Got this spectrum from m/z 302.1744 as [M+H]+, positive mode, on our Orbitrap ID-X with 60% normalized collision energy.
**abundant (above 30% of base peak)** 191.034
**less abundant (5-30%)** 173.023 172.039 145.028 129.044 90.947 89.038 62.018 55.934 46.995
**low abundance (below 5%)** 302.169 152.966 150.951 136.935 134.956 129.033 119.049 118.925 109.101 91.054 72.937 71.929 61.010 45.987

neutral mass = 301.1678
formula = C18H23NO3
fragments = 173.023 C10H5O3+; 172.039 C10H6NO2+; 145.028 C9H5O2+; 119.049 C8H7O+
groups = amide, benzene ring
smiles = CCCCN(CCCC)C(=O)c1cc2ccccc2c(=O)o1
